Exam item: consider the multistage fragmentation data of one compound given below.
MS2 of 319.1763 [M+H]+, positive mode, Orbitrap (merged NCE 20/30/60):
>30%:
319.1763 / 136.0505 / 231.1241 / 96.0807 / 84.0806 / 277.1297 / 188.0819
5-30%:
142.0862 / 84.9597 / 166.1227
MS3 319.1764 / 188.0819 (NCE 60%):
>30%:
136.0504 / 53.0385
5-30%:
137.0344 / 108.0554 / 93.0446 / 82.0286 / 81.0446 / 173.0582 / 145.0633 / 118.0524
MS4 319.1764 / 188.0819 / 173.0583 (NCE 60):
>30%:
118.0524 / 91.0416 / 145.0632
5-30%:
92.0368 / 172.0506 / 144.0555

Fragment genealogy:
C16H23N4O3+, minus C6H13NO2 gives C10H10N3O+, minus CH3 gives C9H7N3O+
formula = C16H22N4O3
smiles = CCCOCC(=O)N1CCC(n2c(=O)[nH]c3cccnc32)CC1
